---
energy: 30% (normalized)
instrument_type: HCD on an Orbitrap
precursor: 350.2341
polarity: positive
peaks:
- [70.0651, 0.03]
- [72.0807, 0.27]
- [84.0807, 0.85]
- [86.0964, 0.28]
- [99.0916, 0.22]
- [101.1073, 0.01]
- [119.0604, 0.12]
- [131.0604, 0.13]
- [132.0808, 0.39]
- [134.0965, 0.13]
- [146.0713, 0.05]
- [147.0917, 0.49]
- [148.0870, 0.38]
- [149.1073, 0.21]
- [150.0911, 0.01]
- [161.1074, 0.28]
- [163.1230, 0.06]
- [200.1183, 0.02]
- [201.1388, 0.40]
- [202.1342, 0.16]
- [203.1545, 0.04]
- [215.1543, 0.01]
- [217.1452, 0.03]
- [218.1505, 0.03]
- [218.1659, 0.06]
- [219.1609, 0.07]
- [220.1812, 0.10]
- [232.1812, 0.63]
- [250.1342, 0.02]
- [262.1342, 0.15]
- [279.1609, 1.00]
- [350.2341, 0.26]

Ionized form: [M+H]+. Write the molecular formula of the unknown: C21H27N5. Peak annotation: 279.1609 C17H19N4+, 232.1812 C14H22N3+, 201.1388 C13H17N2+, 147.0917 C9H11N2+, 84.0807 C5H10N+. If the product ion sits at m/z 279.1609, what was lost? C4H9N. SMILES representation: NCCCCN(Cc1nc2ccccc2[nH]1)C1CCCc2cccnc21.
